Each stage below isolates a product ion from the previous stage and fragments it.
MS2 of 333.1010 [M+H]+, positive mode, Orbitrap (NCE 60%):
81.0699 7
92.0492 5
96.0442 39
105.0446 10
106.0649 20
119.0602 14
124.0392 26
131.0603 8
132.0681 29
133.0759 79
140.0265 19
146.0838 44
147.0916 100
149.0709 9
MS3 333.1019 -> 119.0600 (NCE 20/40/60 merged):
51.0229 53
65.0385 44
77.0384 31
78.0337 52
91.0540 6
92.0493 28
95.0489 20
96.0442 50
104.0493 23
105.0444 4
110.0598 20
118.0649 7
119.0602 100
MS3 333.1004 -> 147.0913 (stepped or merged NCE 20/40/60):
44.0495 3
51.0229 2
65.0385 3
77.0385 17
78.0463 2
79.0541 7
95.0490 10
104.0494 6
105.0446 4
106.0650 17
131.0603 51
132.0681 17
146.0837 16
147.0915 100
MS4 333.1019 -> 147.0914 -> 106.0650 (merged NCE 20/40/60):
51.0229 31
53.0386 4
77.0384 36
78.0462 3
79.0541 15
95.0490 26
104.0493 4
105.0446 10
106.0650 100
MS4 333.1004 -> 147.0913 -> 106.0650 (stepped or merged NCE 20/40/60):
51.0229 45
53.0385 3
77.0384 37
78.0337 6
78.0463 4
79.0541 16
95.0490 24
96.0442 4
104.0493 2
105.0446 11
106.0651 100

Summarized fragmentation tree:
C15H17N4O3S+ -(C8H10N2O3S)-> C7H7N2+
C15H17N4O3S+ -(C6H6N2O3S)-> C9H11N2+ -(C2H3N)-> C7H8N+
C15H17N4O3S+ -(C6H6N2O3S)-> C9H11N2+ -(C2H3N)-> C7H8N+
Top-ranked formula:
C15H16N4O3S
Resolved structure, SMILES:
CN1c2ccccc2N(CCNC(=O)c2ccccn2)S1(=O)=O
